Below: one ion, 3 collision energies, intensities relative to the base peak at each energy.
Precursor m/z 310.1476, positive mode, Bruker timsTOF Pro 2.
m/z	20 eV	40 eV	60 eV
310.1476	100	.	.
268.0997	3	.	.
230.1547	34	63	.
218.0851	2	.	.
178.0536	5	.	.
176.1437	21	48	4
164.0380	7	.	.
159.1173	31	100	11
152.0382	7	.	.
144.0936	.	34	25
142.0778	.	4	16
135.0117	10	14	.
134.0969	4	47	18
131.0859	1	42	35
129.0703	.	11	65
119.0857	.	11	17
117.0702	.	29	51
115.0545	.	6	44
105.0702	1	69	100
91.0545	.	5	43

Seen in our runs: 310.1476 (C16H24NO3S+) tops the low-energy scan, 105.0702 (C8H9+) tops the high-energy scan.
Question: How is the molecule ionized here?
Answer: [M+H]+
Question: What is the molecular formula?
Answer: C16H23NO3S
Question: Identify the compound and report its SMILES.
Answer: Cc1ccccc1C1CC(C)N(C(=O)CCS(C)(=O)=O)C1
Question: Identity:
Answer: 3-methanesulfonyl-1-[2-methyl-4-(2-methylphenyl)pyrrolidin-1-yl]propan-1-one
